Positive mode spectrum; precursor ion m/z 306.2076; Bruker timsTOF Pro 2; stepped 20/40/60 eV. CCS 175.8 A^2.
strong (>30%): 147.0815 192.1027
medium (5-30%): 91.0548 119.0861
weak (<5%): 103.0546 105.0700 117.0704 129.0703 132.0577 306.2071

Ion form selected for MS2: [M+H]+
Give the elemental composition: C18H27NO3
Annotated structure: Cc1ccc2c(c1)CCC(C(=O)NC(C)(C)C(C)(C)CO)O2
